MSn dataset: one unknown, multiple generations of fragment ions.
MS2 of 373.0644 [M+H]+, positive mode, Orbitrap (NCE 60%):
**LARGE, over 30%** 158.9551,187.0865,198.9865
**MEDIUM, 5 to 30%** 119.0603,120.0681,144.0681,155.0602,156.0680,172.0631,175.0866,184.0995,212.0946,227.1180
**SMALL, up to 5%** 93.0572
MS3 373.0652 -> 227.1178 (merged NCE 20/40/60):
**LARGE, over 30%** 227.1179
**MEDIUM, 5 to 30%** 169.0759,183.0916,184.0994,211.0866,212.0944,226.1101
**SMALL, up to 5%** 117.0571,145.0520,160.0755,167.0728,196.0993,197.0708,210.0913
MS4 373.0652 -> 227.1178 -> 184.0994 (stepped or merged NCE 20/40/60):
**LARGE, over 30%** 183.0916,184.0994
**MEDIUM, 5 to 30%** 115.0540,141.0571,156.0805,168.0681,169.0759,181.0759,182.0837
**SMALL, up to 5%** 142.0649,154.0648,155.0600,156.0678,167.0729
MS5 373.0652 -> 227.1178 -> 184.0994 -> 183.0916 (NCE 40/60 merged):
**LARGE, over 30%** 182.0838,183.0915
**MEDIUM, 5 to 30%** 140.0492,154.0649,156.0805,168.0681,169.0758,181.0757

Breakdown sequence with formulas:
C17H18BrN4O+ -(C3H3BrN2)-> C14H15N2O+ -(C2H3O)-> C12H12N2+ -(H)-> C12H11N2+
Question: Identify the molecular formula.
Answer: C17H17BrN4O
Question: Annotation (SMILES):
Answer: COc1ccc2nccc(N3CC(Cn4cc(Br)cn4)C3)c2c1
